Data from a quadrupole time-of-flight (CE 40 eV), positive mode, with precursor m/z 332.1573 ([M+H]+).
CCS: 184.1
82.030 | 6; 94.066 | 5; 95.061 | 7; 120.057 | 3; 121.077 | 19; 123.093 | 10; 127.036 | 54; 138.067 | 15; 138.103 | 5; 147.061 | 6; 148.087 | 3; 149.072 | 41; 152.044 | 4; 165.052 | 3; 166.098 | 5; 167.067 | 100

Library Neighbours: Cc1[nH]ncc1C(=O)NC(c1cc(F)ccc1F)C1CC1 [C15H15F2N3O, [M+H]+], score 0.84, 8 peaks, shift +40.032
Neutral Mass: 331.1496
Formula: C18H19F2N3O
Fragments: 167.067 C10H9F2+, 166.098 C8H12N3O+, 165.052 C10H7F2+, 152.044 C9H6F2+, 149.072 C8H9N2O+, 138.067 C6H8N3O+, 127.036 C7H5F2+, 82.030 C4H4NO+
Smiles: N(C(=O)c1cn(C)nc1C1CC1)C1CCCc2c(F)cc(F)cc21
